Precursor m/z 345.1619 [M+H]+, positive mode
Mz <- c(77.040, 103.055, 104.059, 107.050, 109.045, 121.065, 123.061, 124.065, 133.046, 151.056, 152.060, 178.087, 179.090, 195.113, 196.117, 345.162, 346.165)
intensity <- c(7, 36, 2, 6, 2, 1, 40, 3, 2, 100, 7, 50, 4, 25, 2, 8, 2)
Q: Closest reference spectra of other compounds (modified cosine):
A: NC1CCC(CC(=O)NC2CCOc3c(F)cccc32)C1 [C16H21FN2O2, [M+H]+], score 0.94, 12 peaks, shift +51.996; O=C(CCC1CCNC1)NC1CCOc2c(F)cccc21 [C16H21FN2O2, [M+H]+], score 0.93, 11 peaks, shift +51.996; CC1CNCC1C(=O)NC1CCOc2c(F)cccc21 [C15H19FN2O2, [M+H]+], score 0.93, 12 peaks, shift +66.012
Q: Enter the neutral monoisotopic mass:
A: 344.1536
Q: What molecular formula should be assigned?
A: C19H21FN2O3
Q: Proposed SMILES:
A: C(NC1CCOc2ccc(F)cc21)c1ccccc1OCC(=O)NC
Q: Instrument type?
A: Bruker timsTOF Pro 2
Q: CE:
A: 20/40/60 eV combined
Q: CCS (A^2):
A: 177.5
